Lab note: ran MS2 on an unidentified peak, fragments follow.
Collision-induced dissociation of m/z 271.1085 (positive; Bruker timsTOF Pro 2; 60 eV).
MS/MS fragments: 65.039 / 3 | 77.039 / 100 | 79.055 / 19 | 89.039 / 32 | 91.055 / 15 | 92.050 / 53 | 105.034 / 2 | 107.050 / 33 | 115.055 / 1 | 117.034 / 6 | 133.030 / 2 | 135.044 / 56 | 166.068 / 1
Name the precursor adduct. [M+H]+. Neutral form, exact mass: 270.1004. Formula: C15H14N2O3. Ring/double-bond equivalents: 10. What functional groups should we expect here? carboxylic acid, amide, benzene ring, pyridine. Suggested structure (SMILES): Cc1cccc(C(=O)NCc2cccc(C(=O)O)c2)n1.
